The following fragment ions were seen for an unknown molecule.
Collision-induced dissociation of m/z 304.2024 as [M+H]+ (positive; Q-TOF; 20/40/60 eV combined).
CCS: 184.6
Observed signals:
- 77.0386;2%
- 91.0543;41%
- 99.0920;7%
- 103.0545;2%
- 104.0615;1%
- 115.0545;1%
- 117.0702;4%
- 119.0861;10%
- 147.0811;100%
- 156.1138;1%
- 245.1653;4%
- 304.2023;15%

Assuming [M+H]+, subtracting the adduct gives 304.2024 - 1.0073 = 303.1951 Da for the neutral.
Neutral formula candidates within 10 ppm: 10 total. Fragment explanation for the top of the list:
C10H25N9S -0.8 ppm, 35%
C17H25N3O2 +1.5 ppm, 100%
C12H26ClN7 +4.3 ppm, 64%
C10H22FN9O +6.6 ppm, 39%
C15H24F3N3 +9.5 ppm, 35%
Only C17H25N3O2 explains m/z 156.1138, assigning it to C7H14N3O+; C12H26ClN7 does not.
Result: C17H25N3O2 explains the most MS/MS signal at +1.5 ppm, RDBE 7.
Product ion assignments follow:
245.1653 C15H21N2O+, loss of C2H5NO
147.0811 C10H11O+, loss of C7H15N3O
119.0861 C9H11+, loss of C8H15N3O2
117.0702 C9H9+, loss of C8H17N3O2
99.0920 C5H11N2+, loss of C12H15NO2
91.0543 C7H7+, loss of C10H19N3O2; benzyl/tropylium
Which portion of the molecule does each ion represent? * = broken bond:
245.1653 *CN1CCN(C(=O)c2ccc(CCC)cc2)CC1
147.0811 *C(=O)c1ccc(CCC)cc1
119.0861 *c1ccc(CCC)cc1
117.0702 *c1ccc(CCC)cc1
Correct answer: CCCc1ccc(C(=O)N2CCN(CC(=O)NC)CC2)cc1 with formula C17H25N3O2
